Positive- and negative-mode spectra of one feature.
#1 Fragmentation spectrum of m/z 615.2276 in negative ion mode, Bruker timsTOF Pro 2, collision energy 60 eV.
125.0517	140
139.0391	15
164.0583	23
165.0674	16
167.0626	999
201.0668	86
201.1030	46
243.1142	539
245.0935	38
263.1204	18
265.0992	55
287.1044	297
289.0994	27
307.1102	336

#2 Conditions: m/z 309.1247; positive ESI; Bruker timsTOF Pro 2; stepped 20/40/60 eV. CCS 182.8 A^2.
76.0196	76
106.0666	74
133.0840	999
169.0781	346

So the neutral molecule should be 308.1174 from 615.2276 as [2M-H]-; 308.1174 from 309.1247 as [M+H]+.
formula: C15H17FN2O4
fragments: from the [M+H]+ precursor, 169.0781 C8H10FN2O+
smiles: CC(=O)Nc1ccc(F)c(NC(=O)C2CCC(C(=O)O)C2)c1
